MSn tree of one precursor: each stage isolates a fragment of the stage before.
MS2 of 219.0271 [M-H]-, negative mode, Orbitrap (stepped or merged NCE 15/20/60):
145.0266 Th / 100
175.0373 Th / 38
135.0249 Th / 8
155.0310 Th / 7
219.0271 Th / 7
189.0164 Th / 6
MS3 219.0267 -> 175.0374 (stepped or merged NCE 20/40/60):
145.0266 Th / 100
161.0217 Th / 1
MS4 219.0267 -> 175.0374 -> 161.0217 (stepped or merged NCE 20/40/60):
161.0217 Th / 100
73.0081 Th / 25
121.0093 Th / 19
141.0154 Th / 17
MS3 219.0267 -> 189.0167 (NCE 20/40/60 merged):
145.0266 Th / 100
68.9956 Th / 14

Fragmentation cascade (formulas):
C9H6F3O3- -(CO2)-> C8H6F3O- -(CH2)-> C7H4F3O-
C9H6F3O3- -(CH2O)-> C8H4F3O2-
Elemental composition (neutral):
C9H7F3O3
Canonical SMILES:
COc1cc(C(F)(F)F)ccc1C(=O)O
